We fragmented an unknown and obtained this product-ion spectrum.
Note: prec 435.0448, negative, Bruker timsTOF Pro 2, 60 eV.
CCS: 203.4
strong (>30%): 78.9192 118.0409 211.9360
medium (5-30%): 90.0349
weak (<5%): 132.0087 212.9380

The [M-H]- assignment implies a neutral mass of 435.0448 + 1.0073 = 436.0521 Da.
Elemental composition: C21H17BrN4O2, -3.2 ppm, RDBE 15.
Fragment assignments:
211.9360 C7H3BrNO2-, loss of C14H13N3
118.0409 C6H4N3-, loss of C15H12BrNO2
90.0349 C6H4N-, loss of C15H12BrN3O2
78.9192 Br-, loss of C21H16N4O2; bromide
Suggested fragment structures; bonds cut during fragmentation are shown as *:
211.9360 *Oc1ccc(Br)cc1NC(*)=O
118.0409 *n1nnc2ccccc21
This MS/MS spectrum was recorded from COc1ccc(Br)cc1NC(=O)c1ccc(Cn2nnc3ccccc32)cc1, which has the formula C21H17BrN4O2.
